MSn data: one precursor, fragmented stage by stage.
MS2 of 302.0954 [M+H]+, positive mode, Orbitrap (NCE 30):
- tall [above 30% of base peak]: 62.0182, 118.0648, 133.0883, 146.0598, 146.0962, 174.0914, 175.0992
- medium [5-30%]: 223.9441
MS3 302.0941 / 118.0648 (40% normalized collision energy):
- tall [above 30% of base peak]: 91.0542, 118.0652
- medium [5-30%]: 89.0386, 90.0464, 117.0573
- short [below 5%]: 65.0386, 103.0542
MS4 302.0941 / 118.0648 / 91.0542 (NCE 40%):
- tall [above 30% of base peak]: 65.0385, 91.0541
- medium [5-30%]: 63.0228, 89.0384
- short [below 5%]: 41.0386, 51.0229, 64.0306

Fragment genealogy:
C17H17ClNO2+, minus C9H9ClO2 gives C8H8N+, minus CHN gives C7H7+
Q: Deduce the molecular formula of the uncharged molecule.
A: C17H16ClNO2
Q: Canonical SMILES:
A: O=C(COc1ccccc1Cl)N1CCCc2ccccc21
